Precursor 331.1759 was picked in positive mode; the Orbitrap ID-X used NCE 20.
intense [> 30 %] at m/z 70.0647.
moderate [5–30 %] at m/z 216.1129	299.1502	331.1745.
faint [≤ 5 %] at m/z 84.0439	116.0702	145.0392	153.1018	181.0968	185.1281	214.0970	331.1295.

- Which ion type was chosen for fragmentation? [M+H]+
- Assigned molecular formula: C17H22N4O3
- Report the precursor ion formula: C17H23N4O3+
- Which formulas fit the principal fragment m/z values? 299.1502 C16H19N4O2+; 216.1129 C12H14N3O+; 70.0647 C4H8N+
- Any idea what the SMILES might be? COCCCNC(=O)N1CCCC1c1nc(-c2ccccc2)no1
